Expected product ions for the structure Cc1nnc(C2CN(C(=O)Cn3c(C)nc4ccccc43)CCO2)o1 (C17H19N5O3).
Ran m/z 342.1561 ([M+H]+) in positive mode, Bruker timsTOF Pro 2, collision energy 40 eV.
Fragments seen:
98.0605	45
111.0560	7
145.0765	44
146.0840	17
173.0715	58
182.0932	5
202.0984	20
210.0881	26
230.0931	13
258.1245	100
285.1355	5
342.1568	24
